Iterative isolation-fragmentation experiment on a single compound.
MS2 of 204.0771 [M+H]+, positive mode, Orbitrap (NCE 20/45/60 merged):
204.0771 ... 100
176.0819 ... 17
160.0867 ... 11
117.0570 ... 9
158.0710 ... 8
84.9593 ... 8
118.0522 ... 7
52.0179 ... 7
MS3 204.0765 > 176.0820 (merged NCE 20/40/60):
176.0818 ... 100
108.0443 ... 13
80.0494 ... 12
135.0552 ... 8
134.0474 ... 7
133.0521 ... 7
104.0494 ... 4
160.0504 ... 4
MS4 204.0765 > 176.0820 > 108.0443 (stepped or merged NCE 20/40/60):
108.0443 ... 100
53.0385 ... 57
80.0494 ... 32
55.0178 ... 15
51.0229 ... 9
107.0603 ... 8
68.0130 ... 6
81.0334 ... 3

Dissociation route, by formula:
C10H10N3O2+ -(CO)-> C9H10N3O+ -(C3H4N2)-> C6H6NO+
formula: C10H9N3O2
smiles: Cn1cc(-c2cncc(C(=O)O)c2)cn1
